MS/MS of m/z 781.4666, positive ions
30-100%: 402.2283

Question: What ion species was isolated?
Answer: [2M+Na]+
Question: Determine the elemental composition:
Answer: C19H30FN5O2
Question: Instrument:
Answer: Bruker timsTOF Pro 2
Question: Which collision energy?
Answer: 20/40/60 eV combined
Question: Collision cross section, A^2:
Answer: 269.4
